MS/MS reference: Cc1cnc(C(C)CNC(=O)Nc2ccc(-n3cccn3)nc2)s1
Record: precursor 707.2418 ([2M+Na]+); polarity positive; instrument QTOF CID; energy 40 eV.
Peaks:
| m/z | rel. int. |
|---|---|
| 209.0433 | 100 |
| 179.0634 | 11 |
| 365.1155 | 11 |
| 179.0951 | 9 |
| 210.0335 | 5 |
CCS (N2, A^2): 254.6
